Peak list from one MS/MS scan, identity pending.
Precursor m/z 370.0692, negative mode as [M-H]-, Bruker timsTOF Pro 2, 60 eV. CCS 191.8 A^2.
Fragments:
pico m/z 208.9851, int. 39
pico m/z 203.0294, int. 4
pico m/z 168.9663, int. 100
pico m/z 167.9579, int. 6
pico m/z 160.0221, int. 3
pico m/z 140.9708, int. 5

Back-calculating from [M-H]-, 370.0692 + 1.0073 yields a neutral mass of 371.0765 Da.
Taking C18H17N3O2S2 from the 136 candidates at 10 ppm (+0.7 ppm error, RDBE 12).
Interpreting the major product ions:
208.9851 C8H5N2OS2-, loss of C10H11NO
203.0294 C10H7N2OS-, loss of C8H9NOS
Output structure Cc1ccc(NC(=O)Cc2nc3sc4c(c3c(=O)[nH]2)CCCS4)cc1, formula C18H17N3O2S2.
